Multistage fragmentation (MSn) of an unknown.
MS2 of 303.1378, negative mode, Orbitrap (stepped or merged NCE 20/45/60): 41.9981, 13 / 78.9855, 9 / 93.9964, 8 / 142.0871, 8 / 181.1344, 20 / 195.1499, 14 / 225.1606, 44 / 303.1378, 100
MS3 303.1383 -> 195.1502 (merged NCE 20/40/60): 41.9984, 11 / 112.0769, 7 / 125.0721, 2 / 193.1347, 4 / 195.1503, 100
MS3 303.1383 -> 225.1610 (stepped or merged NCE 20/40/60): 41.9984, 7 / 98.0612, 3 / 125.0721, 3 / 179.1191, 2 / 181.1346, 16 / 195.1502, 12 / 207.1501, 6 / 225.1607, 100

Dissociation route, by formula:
C13H23N2O4S- -(C2H4O3S)-> C11H19N2O-
C13H23N2O4S- -(CH2O2S)-> C12H21N2O2-
{"adduct": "[M-H]-", "formula": "C13H24N2O4S", "smiles": "CC1CC(C(=O)NC2CCCN(S(C)(=O)=O)C2)CCO1", "name": "N-(1-methanesulfonylpiperidin-3-yl)-2-methyloxane-4-carboxamide"}
